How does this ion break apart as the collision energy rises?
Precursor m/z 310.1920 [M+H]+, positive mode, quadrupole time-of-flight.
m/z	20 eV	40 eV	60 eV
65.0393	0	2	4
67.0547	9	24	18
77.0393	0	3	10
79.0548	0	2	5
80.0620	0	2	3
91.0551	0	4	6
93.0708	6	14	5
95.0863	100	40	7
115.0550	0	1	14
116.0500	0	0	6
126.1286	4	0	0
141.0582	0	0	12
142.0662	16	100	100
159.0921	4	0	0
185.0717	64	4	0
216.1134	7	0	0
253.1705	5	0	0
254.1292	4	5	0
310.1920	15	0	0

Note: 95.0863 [C7H11+] is the top peak at low CE, replaced by 142.0662 [C10H8N+] once the energy is high.
1. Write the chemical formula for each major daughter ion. 185.0717 C11H9N2O+; 142.0662 C10H8N+; 141.0582 C10H7N+; 95.0863 C7H11+; 93.0708 C7H9+; 67.0547 C5H7+
2. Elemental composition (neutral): C19H23N3O
3. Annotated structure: CN(C(=O)NCc1cccc2cccnc12)C(C1CC1)C1CC1
